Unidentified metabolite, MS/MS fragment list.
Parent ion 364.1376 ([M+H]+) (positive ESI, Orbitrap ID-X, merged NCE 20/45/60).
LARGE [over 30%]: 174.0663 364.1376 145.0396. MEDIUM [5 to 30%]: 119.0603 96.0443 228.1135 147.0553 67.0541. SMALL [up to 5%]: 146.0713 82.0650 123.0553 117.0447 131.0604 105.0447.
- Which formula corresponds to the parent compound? C17H16F3N5O
- SMILES: O=C(c1cnc2ccccn12)N1CCC(n2ccc(C(F)(F)F)n2)CC1
